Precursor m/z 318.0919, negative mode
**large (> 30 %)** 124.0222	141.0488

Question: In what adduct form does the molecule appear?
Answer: [M-H]-
Question: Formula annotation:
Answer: C15H17N3O3S
Question: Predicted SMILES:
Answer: CCc1nc(CNC(=O)NCc2ccc(C(=O)O)cc2)cs1
Question: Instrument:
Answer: Bruker timsTOF Pro 2
Question: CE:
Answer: 40 eV
Question: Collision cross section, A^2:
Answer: 201.0
